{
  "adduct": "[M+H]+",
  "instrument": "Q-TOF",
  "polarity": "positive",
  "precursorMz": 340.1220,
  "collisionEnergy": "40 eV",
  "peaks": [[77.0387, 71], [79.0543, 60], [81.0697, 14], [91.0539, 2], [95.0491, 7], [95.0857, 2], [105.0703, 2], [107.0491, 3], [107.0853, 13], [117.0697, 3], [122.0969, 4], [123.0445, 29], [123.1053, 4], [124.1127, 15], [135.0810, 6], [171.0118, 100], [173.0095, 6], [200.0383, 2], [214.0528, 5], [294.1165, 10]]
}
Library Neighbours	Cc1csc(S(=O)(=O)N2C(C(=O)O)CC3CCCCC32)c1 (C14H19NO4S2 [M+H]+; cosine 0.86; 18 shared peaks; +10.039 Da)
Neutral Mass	339.1140
Formula	C16H21NO5S
Diagnostic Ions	77.0387 = phenyl
Smiles	COc1ccccc1S(=O)(=O)N1C(C(=O)O)CC2CCCCC21
